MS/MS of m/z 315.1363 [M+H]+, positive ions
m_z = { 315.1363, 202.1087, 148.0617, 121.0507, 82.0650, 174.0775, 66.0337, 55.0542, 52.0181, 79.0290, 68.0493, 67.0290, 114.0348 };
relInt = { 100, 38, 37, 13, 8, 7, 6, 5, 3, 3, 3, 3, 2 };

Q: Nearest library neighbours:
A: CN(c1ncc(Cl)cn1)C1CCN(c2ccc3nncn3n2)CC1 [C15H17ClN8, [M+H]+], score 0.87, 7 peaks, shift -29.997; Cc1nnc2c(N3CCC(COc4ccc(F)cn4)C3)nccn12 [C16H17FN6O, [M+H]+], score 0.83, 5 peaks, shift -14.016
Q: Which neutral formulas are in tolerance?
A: C15H15FN6O (-0.4 ppm), C17H18F4O (-1.1 ppm), C15H23O5P (+2.3 ppm), C12H16F2N6O2 (-4.0 ppm), C10H24ClN4O3P (+5.0 ppm); 26 CHNOPSFCl formulas within 5 ppm
Q: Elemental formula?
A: C15H15FN6O
Q: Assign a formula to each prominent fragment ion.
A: 202.1087 C10H12N5+, 174.0775 C8H8N5+, 148.0617 C6H6N5+, 121.0507 C5H5N4+, 82.0650 C5H8N+
Q: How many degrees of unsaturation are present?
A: 11
Q: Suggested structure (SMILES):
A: Fc1ccc(OCC2CCN(c3ccc4nncn4n3)C2)nc1
Q: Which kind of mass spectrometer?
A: Orbitrap ID-X, MSn scans merged into one pseudo-MS2
Q: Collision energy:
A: NCE 20/40/45/60 merged
